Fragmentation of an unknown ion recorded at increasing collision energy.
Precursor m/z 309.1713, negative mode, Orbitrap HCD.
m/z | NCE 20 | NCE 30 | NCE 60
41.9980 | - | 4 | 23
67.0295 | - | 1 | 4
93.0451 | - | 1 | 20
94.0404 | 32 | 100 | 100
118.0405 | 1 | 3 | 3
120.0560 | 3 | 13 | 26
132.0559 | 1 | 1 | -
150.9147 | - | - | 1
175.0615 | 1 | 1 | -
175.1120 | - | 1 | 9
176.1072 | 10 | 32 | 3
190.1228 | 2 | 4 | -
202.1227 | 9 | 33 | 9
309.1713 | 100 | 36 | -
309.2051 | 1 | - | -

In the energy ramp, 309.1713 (C18H21N4O-) starts as the base peak and 94.0404 (C4H4N3-) ends as it.
1. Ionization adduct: [M-H]-
2. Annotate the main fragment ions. 202.1227 C13H16NO-, 176.1072 C11H14NO-, 94.0404 C4H4N3-, 93.0451 C5H5N2-, 41.9980 CNO-
3. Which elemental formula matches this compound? C18H22N4O
4. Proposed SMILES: CC(C)(C)c1ccc(C(=O)N2CC(Nc3ccncn3)C2)cc1
